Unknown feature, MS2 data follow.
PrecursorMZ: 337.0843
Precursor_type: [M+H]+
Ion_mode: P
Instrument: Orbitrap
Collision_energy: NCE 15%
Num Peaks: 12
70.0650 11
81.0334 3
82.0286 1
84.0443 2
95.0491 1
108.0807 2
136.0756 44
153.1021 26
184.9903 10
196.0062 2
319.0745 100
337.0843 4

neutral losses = H2O (water) to 319.0745
formula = C15H16N2O5S
smiles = c1(C(=O)O)ccccc1S(=O)(=O)N1CCCC1c1cc(C)no1
